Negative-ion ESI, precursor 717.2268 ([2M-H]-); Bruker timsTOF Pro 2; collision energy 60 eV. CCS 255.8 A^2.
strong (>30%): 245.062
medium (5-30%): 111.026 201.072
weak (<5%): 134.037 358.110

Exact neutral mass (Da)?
359.1169
Main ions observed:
201.072 C13H10FO-, 111.026 C6H4FO-
Identify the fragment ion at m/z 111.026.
C6H4FO-
Q: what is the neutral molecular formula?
C19H18FNO5
Report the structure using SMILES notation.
O=C(O)C1COCCN1C(=O)c1cccc(COc2cccc(F)c2)c1
